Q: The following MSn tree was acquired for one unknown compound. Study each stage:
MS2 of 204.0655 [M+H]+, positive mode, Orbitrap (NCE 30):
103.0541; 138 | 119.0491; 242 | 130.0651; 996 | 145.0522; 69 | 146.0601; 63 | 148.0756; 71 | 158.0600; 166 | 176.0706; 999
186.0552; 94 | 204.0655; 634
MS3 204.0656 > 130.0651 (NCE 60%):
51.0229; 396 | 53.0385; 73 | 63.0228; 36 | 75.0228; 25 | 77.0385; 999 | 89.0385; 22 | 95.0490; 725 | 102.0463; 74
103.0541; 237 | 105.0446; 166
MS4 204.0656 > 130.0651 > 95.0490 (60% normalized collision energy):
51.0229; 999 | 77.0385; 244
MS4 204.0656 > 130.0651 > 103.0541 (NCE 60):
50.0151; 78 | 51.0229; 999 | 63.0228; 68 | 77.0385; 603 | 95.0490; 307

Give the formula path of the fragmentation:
C11H10NO3+ -(C2H2O3)-> C9H8N+ -(CHN)-> C8H7+
{"formula": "C11H9NO3", "smiles": "c1(C(=O)O)ncoc1-c1ccc(C)cc1"}
